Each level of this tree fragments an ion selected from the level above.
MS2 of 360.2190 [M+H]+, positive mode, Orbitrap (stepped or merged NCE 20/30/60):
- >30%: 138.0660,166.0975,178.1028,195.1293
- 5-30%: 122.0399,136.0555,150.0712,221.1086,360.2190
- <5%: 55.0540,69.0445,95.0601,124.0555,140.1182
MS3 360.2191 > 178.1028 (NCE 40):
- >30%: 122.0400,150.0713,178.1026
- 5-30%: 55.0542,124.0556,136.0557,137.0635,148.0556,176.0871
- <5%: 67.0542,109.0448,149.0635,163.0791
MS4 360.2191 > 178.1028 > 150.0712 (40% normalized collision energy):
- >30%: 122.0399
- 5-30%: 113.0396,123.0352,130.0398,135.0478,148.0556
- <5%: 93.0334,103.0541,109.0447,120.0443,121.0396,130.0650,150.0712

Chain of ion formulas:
C19H27FN5O+ -(C8H14N4O)-> C11H13FN+ -(C2H4)-> C9H9FN+
Q: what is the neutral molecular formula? C19H26FN5O
SMILES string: Cc1c(NC(=O)NC2CCCN(c3ccccc3F)C2)c(C)nn1CC
